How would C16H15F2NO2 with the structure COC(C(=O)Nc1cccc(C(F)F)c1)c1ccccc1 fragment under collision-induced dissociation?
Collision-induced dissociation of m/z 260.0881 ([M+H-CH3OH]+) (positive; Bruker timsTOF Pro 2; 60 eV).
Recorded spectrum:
77.040	19
89.040	8
90.047	4
101.021	16
104.050	27
107.029	24
127.036	100
132.045	40
134.041	5
154.047	5
165.071	4
180.082	34
182.042	6
